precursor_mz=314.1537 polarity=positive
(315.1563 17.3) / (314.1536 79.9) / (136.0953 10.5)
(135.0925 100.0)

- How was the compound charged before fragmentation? [M+H]+
- Top-ranked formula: C14H23N3O3S
- Unsaturation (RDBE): 5
- Identify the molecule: N-({5H,6H,7H,8H-imidazo[1,2-a]pyridin-2-yl}methyl)-2-(oxolan-2-yl)ethane-1-sulfonamide
- Canonical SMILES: n1c(CNS(=O)(=O)CCC2CCCO2)cn2c1CCCC2
- Instrument: Bruker timsTOF Pro 2
- CE: 20 eV
- CCS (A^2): 174.7
